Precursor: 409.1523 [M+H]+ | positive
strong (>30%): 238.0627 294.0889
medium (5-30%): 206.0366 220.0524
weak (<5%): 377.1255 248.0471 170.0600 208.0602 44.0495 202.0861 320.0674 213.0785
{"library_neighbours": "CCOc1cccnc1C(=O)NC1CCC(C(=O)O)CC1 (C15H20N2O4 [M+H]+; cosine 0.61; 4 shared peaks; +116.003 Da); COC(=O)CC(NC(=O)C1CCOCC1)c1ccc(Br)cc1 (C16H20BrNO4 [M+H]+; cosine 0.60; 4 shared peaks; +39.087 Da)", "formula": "C20H25ClN2O5", "name": "Levamlodipine", "smiles": "CCOC(=O)C1=C(COCCN)NC(C)=C(C(=O)OC)C1c1ccccc1Cl", "instrument": "Orbitrap ID-X", "collision_energy": "NCE 20"}
